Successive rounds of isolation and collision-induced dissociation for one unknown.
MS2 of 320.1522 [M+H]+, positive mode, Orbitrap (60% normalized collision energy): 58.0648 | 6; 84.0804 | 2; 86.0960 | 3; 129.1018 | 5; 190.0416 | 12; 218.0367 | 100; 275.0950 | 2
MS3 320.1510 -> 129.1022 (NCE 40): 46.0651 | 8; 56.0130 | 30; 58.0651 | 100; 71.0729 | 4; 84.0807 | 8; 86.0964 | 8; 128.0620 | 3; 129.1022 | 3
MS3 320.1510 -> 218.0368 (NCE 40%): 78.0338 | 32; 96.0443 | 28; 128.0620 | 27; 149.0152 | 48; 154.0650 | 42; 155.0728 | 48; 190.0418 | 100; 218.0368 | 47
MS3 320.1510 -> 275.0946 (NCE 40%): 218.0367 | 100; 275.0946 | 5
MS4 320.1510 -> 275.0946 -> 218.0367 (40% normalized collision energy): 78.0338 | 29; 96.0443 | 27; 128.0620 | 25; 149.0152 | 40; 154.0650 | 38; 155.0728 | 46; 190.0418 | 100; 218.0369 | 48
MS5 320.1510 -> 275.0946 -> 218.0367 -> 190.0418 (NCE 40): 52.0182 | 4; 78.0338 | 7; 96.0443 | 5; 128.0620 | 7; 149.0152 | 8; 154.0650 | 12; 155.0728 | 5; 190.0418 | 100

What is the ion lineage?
C17H23ClN3O+ -(C11H10ClN)-> C6H13N2O+
C17H23ClN3O+ -(C5H14N2)-> C12H9ClNO+
C17H23ClN3O+ -(C2H7N)-> C15H16ClN2O+ -(C3H7N)-> C12H9ClNO+ -(CO)-> C11H9ClN+
formula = C17H22ClN3O
smiles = c1cc(Cl)ccc1-c1cc(C(=O)NCCCN(C)C)n(C)c1
